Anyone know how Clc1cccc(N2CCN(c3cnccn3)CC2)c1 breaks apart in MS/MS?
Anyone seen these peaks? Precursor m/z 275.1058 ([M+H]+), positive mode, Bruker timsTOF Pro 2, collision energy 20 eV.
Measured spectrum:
MAJOR [30-100%]: 122.072, 275.106
MODERATE [5-30%]: 119.073, 148.087, 154.042
MINOR [0-5%]: 152.027, 180.058, 273.090
